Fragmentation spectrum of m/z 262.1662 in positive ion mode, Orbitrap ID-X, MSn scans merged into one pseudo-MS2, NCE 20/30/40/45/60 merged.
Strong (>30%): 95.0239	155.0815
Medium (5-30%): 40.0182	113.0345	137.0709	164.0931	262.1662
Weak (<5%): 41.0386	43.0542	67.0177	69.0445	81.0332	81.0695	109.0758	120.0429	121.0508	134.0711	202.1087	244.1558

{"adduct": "[M+H]+", "formula": "C13H19N5O", "smiles": "CCc1nn(C)cc1NC(=O)c1ccn(C(C)C)n1"}
